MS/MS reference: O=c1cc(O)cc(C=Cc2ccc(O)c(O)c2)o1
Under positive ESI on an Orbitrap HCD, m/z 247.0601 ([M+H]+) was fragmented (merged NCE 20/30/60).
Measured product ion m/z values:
68.9969   54 / 115.0541   15 /
135.0440   19 [C8H7O2+] / 145.0648   14 /
155.0490   29 / 159.0066   18 /
163.0391   80 / 168.9913   10 /
173.0599   12 / 183.0444   15 [C12H7O2+] /
187.0018   16 / 201.0549   31 [C12H9O3+] /
219.0656   15 [C12H11O4+] / 247.0605   100 [C13H11O5+]
